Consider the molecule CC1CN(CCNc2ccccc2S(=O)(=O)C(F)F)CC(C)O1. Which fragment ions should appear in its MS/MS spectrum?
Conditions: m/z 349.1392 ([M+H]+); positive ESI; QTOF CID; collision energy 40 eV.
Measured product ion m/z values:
142.123 999
84.081 222
124.113 94
119.074 91
98.097 66
100.076 65
114.092 60
124.022 58
96.082 54
104.050 43
234.040 43
128.108 42
166.033 31
118.066 31
70.066 24
